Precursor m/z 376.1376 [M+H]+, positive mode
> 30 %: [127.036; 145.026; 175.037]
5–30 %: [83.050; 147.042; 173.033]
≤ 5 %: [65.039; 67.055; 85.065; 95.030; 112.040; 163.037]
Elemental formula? C17H20F3NO5. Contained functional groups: carboxylic acid; amide; benzene ring; trifluoromethyl. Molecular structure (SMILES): C(CN(C(=O)COc1cccc(C(F)(F)F)c1)C1CCOCC1)C(=O)O. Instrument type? Bruker timsTOF Pro 2. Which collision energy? 60 eV. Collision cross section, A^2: 182.2.
